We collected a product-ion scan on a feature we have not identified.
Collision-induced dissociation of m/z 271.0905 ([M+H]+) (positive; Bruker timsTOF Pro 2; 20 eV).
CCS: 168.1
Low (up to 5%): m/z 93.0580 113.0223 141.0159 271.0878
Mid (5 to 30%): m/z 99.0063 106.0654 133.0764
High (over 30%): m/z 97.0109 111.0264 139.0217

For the [M+H]+ case the neutral comes to 271.0905 - 1.0073 = 270.0832 Da.
10 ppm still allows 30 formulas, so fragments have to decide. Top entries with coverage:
C7H16ClFN6S +0.9 ppm, 94%
C15H14N2OS +2.0 ppm, 96%
C12H15FN2O2S -2.2 ppm, 96%
C13H19O2PS -4.1 ppm, 85%
C14H19ClOS -4.8 ppm, 85%
Rather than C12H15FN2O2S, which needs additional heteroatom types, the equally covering C15H14N2OS is selected (+2.0 ppm, RDBE 10).
Interpreting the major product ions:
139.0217 C7H7OS+, loss of C8H8N2
133.0764 C8H9N2+, loss of C7H6OS
111.0264 C6H7S+, loss of C9H8N2O
106.0654 C7H8N+, loss of C8H7NOS
97.0109 C5H5S+, loss of C10H10N2O
Cleaved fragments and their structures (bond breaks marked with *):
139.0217 *C(=O)CCc1ccsc1
133.0764 *Nc1ccc(CC#N)cc1
111.0264 *CCc1ccsc1
106.0654 *Cc1ccc(N*)cc1
Formula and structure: C15H14N2OS; N#CCc1ccc(NC(=O)CCc2ccsc2)cc1
